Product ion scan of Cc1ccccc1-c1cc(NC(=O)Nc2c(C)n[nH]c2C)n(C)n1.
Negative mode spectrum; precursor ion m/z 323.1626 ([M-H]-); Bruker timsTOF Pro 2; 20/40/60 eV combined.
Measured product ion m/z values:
- Big peaks, >30%: 136.052 [C6H6N3O-], 171.081, 186.104 [C11H12N3-]
- Mid-size peaks, 5-30%: 184.089 [C11H10N3-], 323.162 [C17H19N6O-]
